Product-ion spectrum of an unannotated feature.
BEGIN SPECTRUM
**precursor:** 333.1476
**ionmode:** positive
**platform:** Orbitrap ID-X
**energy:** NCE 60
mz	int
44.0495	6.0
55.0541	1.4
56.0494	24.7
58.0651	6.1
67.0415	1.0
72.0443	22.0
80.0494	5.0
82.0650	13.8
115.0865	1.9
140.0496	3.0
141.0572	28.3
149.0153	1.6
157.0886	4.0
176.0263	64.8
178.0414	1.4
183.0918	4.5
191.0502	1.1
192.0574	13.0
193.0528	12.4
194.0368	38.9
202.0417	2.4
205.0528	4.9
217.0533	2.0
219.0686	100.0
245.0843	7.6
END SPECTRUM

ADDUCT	[M+H]+
PRECURSOR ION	C17H22ClN4O+
FORMULA	C17H21ClN4O
GROUPS	amide; tertiary amine; aniline nitrogen; benzene ring; pyridine; piperazine; aryl chloride
SMILES	CNC(=O)CN1CCN(c2ccc3ccc(Cl)c(C)c3n2)CC1
